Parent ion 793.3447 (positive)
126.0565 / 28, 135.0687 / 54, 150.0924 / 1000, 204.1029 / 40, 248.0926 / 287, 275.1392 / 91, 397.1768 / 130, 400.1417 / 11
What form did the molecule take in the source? [2M+H]+. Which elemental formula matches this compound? C22H24N2O5. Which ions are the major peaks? 397.1768 C22H25N2O5+, 248.0926 C13H14NO4+, 150.0924 C9H12NO+. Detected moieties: amide, lactam, phenol, methoxy, benzene ring. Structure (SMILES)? COc1ccc(C)cc1N1CC(C(=O)N2CCOc3cc(O)ccc3C2)CC1=O. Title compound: 4-(8-hydroxy-2,3,4,5-tetrahydro-1,4-benzoxazepine-4-carbonyl)-1-(2-methoxy-5-methylphenyl)pyrrolidin-2-one. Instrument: Bruker timsTOF Pro 2. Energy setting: 60 eV. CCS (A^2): 268.6.
